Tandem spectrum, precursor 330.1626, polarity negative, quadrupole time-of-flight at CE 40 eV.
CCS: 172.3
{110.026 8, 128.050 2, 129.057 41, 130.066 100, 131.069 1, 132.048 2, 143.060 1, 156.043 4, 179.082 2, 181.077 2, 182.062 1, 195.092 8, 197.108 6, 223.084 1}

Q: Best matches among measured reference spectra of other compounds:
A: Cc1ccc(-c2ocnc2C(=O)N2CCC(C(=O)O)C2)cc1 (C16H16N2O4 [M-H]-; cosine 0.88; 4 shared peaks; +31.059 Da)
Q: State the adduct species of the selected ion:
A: [M-H]-
Q: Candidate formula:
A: C18H22FN3O2
Q: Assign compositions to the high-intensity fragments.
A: 130.066 C9H8N-, 129.057 C9H7N-, 110.026 C5H4NO2-
Q: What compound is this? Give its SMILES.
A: C1C(F)CC(C(=O)N2CCOCC2)N1Cc1cccc2cc[nH]c12
Q: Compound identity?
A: 7-{[(2S,4R)-4-fluoro-2-(morpholine-4-carbonyl)pyrrolidin-1-yl]methyl}-1H-indole
